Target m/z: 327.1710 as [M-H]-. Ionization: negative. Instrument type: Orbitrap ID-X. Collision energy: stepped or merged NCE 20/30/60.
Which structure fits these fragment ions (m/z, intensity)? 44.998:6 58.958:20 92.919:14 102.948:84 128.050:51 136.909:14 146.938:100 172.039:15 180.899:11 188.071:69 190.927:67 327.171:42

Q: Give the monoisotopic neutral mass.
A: 328.1787
Q: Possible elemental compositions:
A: C15H28F3O2P (+1.1 ppm), C19H24N2O3 (-1.3 ppm), C11H26ClFN6O2 (-2.1 ppm), C13H30Cl2N4O (-4.2 ppm); 19 CHNOPSFCl formulas within 5 ppm
Q: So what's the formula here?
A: C19H24N2O3
Q: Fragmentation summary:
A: 188.071 C11H10NO2-; 172.039 C10H6NO2-; 128.050 C9H6N-
Q: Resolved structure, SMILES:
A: COC(=O)c1cn(CC(=O)NC2CCCCCC2)c2ccccc12
